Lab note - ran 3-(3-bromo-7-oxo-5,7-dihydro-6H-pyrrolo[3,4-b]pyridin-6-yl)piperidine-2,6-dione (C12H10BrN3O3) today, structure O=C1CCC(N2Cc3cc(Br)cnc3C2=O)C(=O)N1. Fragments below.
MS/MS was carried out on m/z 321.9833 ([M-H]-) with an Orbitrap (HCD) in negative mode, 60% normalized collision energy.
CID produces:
large: m/z 78.918
medium: m/z 70.029 112.040 222.951 276.961
small: m/z 41.998
